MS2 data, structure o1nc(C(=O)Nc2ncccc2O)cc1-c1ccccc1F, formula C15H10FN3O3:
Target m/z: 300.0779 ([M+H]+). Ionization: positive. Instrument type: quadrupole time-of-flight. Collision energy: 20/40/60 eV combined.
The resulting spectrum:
66.0340/31
94.0288/463
107.0294/54
109.0444/51
123.0244/280
134.0405/71
137.0350/999
164.0512/86
190.0303/195
282.0671/103
300.0785/969
Ion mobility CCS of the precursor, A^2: 167.2
